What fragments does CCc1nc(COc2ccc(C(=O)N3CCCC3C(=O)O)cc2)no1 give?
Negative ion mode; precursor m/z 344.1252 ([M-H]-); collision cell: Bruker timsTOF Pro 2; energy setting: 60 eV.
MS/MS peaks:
+++ over 30%:
92.027 97.040
++ 5 to 30%:
120.022 160.040 188.072
+ up to 5%:
118.030 121.031 145.039
